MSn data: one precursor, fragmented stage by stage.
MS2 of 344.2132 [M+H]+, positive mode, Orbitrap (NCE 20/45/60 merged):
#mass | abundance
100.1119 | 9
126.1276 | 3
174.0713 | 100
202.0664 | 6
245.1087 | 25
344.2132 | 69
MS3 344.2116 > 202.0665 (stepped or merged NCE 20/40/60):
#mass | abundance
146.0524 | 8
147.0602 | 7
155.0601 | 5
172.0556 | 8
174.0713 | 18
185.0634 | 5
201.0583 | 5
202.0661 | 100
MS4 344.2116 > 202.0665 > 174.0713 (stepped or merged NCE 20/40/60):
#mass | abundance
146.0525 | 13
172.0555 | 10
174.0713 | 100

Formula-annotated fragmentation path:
C20H27FN3O+ -(C8H18N2)-> C12H9FNO+ -(CO)-> C11H9FN+
Question: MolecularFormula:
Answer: C20H26FN3O
Question: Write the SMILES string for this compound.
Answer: CC1CCCCN1CCNC(=O)Cc1cccn1-c1ccc(F)cc1
Question: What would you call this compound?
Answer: 2-[1-(4-FLUOROPHENYL)-1H-PYRROL-2-YL]-N-[2-(2-METHYLPIPERIDIN-1-YL)ETHYL]ACETAMIDE
